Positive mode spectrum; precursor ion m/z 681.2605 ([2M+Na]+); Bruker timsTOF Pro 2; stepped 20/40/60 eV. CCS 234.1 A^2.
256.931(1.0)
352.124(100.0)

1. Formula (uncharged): C15H18F3N3O2
